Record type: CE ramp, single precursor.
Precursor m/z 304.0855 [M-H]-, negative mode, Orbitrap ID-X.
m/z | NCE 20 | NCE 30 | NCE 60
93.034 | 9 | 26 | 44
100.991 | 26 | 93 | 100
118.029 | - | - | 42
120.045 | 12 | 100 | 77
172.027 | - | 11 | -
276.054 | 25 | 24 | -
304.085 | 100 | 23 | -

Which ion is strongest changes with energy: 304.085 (C15H15ClN3O2-) at the low end, 100.991 (C3H2ClN2-) at the high end.
Fragments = 276.054 C13H11ClN3O2-, 172.027 C6H7ClN3O-, 120.045 C7H6NO-, 118.029 C7H4NO-, 100.991 C3H2ClN2-, 93.034 C6H5O-
Formula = C15H16ClN3O2
Smiles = CC(C(=O)NC1CCOc2ccccc21)n1cc(Cl)cn1
